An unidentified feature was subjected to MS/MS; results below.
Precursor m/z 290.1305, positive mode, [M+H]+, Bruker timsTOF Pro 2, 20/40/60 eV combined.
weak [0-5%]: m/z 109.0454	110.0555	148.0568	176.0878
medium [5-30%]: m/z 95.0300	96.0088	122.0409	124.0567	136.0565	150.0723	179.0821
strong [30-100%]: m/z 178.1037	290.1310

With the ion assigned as [M+H]+, the free molecule has mass 290.1305 - 1.0073 = 289.1232.
25 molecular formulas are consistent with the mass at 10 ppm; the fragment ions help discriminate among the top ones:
C15H16FN3O2 +2.0 ppm, 99%
C12H17F2N3O3 -2.0 ppm, 95%
C12H20FN3O2S -9.7 ppm, 95%
Result: C15H16FN3O2 explains the most MS/MS signal at +2.0 ppm, RDBE 9.
Explaining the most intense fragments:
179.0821 C9H11N2O2+, loss of C6H6FN
178.1037 C11H13FN+, loss of C4H4N2O2
150.0723 C9H9FN+, loss of C6H8N2O2
136.0565 C8H7FN+, loss of C7H10N2O2
124.0567 C7H7FN+, loss of C8H10N2O2
122.0409 C7H5FN+, loss of C8H12N2O2
96.0088 C4H2NO2+, loss of C11H15FN2
Record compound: N-[1-(2-fluorophenyl)piperidin-3-yl]-1,2-oxazole-3-carboxamide [C15H16FN3O2] O=C(NC1CCCN(c2ccccc2F)C1)c1ccon1
